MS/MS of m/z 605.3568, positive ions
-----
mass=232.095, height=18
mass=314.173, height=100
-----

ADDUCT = [2M+Na]+
FORMULA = C17H25NO3
GROUPS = ester, amide
SMILES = O=C(CNC(=O)C1C2C3CCC(C3)C12)OC1CCCCC1
NAME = cyclohexyl 2-({tricyclo[3.2.1.0,2,4]octan-3-yl}formamido)acetate
INSTRUMENT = Bruker timsTOF Pro 2
COLLISION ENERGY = 40 eV
CCS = 258.6
